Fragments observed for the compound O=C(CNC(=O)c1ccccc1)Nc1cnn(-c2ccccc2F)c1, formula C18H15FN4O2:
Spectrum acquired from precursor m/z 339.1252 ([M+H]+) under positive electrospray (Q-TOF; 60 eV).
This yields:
77.0387 1000 C6H5+, 90.0337 73 C6H4N+, 91.0545 34, 92.0497 34 C6H6N+, 95.0287 46 C6H4F+, 103.0180 25 C7H3O+, 104.0495 22 C7H6N+, 105.0337 969 C7H5O+, 107.0294 24, 122.0404 171, 124.0559 171, 131.0611 28, 134.0407 58, 146.0237 86, 151.0674 32
Collision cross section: 185.4
